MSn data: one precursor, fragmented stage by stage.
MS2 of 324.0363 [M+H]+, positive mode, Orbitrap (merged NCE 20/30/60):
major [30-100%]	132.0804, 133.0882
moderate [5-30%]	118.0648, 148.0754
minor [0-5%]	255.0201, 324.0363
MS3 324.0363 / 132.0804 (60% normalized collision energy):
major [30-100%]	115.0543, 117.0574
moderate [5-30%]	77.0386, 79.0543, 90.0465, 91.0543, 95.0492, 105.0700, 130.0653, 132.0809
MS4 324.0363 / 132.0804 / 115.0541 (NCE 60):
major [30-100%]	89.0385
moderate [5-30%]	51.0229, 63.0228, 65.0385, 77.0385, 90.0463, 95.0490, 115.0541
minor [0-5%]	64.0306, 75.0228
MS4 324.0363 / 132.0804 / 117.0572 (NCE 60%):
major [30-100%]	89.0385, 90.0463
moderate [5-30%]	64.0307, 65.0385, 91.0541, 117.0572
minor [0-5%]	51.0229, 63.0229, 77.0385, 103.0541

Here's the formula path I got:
C14H14NO4S2+, minus C5H4O4S2 gives C9H10N+, minus H3N gives C9H7+
C14H14NO4S2+, minus C5H4O4S2 gives C9H10N+, minus CH3 gives C8H7N+
Neutral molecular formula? C14H13NO4S2
SMILES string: C1CCN(S(=O)(=O)c2ccsc2C(=O)O)c2ccccc21
